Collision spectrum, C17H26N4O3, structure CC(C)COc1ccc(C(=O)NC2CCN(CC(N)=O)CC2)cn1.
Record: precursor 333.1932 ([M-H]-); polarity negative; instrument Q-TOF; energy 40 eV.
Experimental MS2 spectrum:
#	m/z	I
1	71.050	74
2	76.019	313
3	93.022	189
4	131.059	42
5	150.093	999
6	193.099	30
7	214.099	66
Ion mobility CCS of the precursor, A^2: 196.4
